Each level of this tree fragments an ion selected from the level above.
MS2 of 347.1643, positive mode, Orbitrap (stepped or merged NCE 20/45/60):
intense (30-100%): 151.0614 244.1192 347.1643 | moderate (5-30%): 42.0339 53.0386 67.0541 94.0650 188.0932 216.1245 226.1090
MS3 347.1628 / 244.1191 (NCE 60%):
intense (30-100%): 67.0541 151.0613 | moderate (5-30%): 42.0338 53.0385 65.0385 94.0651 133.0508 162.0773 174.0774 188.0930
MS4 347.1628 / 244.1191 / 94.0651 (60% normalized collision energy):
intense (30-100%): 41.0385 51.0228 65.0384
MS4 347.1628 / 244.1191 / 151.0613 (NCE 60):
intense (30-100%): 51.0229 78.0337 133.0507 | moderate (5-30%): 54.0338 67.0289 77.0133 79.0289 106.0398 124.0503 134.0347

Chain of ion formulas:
C16H23N6OS+, minus C4H9NS gives C12H14N5O+, minus C6H6N4O gives C6H8N+
1. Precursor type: [M+H]+
2. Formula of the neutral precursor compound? C16H22N6OS
3. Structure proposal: Cn1ncc2c(N3CCCC(C(=O)N4CCSCC4)C3)ncnc21
